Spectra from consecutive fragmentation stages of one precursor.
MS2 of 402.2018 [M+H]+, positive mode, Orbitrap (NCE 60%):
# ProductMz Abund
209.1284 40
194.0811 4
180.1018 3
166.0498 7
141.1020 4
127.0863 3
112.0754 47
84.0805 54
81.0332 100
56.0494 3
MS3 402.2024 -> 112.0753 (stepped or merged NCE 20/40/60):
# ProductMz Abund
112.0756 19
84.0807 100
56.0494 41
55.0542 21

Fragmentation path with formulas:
C21H28N3O5+ -(C15H18N2O4)-> C6H10NO+
Candidate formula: C21H27N3O5. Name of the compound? ETHYL 5-(3-{[(FURAN-2-YL)METHYL]CARBAMOYL}PIPERIDINE-1-CARBONYL)-2,4-DIMETHYL-1H-PYRROLE-3-CARBOXYLATE. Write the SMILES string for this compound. c1(C(=O)N2CCCC(C(=O)NCc3ccco3)C2)[nH]c(C)c(C(=O)OCC)c1C.
